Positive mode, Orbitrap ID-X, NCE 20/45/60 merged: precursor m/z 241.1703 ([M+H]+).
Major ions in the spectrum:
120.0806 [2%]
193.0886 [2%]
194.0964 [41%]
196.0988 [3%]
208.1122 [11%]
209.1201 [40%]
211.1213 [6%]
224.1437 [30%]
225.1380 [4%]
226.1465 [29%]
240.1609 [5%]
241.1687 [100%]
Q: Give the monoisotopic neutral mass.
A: 240.1626
Q: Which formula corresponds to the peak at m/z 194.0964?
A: C14H12N+
Q: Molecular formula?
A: C16H20N2
Q: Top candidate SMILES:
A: Cc1cc(-c2cc(C)c(N)c(C)c2)cc(C)c1N
Q: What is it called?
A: 3,3',5,5'-Tetramethylbenzidine
